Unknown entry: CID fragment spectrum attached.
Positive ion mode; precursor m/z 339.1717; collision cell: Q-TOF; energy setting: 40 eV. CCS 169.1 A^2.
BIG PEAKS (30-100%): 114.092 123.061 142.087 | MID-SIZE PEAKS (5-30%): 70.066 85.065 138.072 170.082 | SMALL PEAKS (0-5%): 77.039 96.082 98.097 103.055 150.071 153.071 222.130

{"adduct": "[M+H]+", "formula": "C17H23FN2O4", "groups": "amide; lactam; alcohol; methoxy; benzene ring; aryl fluoride", "smiles": "COCc1cc(CNC(=O)CN2CCCCC(O)C2=O)ccc1F"}
